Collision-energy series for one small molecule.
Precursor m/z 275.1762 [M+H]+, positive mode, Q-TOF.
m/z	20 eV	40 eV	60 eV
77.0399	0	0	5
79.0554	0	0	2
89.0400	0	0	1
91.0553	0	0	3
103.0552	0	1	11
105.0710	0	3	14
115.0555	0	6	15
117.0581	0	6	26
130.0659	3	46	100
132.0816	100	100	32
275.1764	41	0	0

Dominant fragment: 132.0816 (C9H10N+) at low energy, 130.0659 (C9H8N+) at high energy.
Formula	C16H22N2O2
Smiles	O=C(NCC1CCOCC1)C1Cc2ccccc2CN1
